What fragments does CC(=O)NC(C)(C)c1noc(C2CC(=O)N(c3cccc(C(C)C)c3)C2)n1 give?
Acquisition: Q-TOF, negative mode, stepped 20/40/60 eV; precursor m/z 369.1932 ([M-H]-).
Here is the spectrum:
108.0326 8
109.0400 5
140.0835 7
166.0981 20
228.1036 100
240.1149 3
269.1203 5
270.1257 23
369.1938 12
